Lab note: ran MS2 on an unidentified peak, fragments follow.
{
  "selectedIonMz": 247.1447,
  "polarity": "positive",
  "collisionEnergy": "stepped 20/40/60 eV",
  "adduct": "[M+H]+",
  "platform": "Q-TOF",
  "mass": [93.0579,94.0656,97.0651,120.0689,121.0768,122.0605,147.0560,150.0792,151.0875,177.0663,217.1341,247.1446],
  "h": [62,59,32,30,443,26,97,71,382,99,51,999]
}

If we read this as [M+H]+, the neutral should be 247.1447 - 1.0073 = 246.1374 Da.
Accurate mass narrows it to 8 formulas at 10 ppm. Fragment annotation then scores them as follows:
C7H18N8S -0.4 ppm, 51%
C11H19FN2O3 -2.2 ppm, 15%
C14H18N2O2 +2.4 ppm, 100%
C9H19ClN6 +5.9 ppm, 59%
C7H15FN8O +8.7 ppm, 100%
Equal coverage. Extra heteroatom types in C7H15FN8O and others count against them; C14H18N2O2 stands (+2.4 ppm, RDBE 7).
Identify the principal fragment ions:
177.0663 C9H9N2O2+, loss of C5H10
151.0875 C8H11N2O+, loss of C6H8O
150.0792 C8H10N2O+, loss of C6H9O
147.0560 C8H7N2O+, loss of C6H12O
121.0768 C7H9N2+, loss of C7H10O2
94.0656 C6H8N+, loss of C8H11NO2
93.0579 C6H7N+, loss of C8H12NO2
Bond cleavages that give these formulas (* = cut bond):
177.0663 *C(=O)Nc1cnc2c(c1)COCC2
151.0875 *Nc1cnc2c(c1)COCC2
150.0792 *Nc1cnc2c(c1)COCC2
147.0560 *Nc1cnc2c(c1)COCC2
Pretty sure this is CC1(C)CC1C(=O)Nc1cnc2c(c1)COCC2 - formula checks out as C14H18N2O2.
